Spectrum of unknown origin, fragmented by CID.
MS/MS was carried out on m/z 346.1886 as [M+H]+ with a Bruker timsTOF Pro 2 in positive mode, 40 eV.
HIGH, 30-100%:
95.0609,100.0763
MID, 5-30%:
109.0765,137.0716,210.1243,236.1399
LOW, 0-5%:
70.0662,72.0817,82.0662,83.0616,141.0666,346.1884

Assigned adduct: [M+H]+. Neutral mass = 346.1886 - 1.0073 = 345.1813 Da.
Note: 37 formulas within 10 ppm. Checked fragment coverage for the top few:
C14H24FN5O4 +0.3 ppm, 100%
C15H28N3O4P -1.2 ppm, 100%
C17H23N5O3 +3.6 ppm, 100%
Tie-break: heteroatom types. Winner C17H23N5O3 (+3.6 ppm, RDBE 9); runner-up C14H24FN5O4 needs more element kinds.
Fragment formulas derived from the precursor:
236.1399 C12H18N3O2+, loss of C5H6N2O
210.1243 C10H16N3O2+, loss of C7H8N2O
137.0716 C7H9N2O+, loss of C10H15N3O2
109.0765 C6H9N2+, loss of C11H15N3O3
100.0763 C5H10NO+, loss of C12H14N4O2; methylene-morpholinium
95.0609 C5H7N2+, loss of C12H17N3O3
72.0817 C4H10N+, loss of C13H14N4O3
Fragment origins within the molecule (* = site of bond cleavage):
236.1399 *C1CN(C(=O)CCc2ccnn2C)CC(C)O1
210.1243 *N1CC(C)OC(c2nc(C3CC3)no2)C1
137.0716 *C(=O)CCc1ccnn1C
109.0765 *CCc1ccnn1C
Taken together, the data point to n1(C)nccc1CCC(=O)N1CC(C)OC(c2nc(C3CC3)no2)C1 (C17H23N5O3).
